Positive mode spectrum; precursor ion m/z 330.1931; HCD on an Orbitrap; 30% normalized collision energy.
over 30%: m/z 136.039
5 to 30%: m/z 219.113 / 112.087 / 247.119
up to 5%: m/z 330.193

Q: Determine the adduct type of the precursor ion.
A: [M+H]+
Q: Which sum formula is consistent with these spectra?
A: C17H23N5O2
Q: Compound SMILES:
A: c1nnc(C2CCCCN2C(=O)c2ccc(OC)nc2)n1CCC
